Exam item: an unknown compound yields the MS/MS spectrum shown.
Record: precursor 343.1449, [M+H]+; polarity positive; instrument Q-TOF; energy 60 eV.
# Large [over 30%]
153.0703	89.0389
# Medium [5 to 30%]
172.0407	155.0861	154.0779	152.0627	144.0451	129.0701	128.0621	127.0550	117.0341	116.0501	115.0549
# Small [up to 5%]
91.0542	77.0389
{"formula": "C22H18N2O2", "smiles": "O=C(NCCc1cccc2ccccc12)c1ccc(-c2cnco2)cc1"}
